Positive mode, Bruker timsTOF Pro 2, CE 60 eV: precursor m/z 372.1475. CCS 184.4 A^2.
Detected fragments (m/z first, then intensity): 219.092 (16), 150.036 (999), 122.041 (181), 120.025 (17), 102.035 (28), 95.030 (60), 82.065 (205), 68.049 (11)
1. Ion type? [M+H]+
2. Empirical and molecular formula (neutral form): C18H18FN5O3
3. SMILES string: N1(Cc2nc3cc(F)ccc3o2)CCCC1c1nc(C(=O)NC2CC2)no1
